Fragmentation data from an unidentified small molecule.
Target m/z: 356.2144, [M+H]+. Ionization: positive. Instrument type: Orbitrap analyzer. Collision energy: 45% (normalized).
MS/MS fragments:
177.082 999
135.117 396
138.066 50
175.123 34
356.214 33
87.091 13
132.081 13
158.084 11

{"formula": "C21H26FN3O", "smiles": "Cn1c(CCNC(=O)C23CC4CC(CC(C4)C2)C3)nc2ccc(F)cc21"}
